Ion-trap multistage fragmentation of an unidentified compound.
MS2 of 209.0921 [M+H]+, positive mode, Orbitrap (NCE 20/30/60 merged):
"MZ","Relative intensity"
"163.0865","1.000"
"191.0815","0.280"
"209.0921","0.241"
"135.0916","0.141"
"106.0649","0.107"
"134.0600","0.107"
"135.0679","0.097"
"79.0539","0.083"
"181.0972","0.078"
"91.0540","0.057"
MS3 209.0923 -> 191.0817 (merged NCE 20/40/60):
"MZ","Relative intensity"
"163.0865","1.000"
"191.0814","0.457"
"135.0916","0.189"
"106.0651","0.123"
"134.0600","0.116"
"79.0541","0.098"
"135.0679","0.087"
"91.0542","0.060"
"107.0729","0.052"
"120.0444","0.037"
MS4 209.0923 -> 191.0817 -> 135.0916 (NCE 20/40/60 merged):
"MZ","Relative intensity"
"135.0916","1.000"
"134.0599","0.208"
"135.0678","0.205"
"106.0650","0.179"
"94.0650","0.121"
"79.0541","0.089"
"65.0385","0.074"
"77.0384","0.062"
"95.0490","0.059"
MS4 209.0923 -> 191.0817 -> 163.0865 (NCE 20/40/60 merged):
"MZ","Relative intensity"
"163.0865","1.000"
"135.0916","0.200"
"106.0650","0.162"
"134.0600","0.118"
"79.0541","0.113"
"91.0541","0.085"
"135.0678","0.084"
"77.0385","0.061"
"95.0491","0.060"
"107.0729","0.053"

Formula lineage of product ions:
C10H13N2O3+ -(H2O)-> C10H11N2O2+ -(C2O2)-> C8H11N2+
C10H13N2O3+ -(H2O)-> C10H11N2O2+ -(CO)-> C9H11N2O+
FORMULA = C10H12N2O3
SMILES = O=C(O)Cn1ncc2c(c1=O)CCCC2
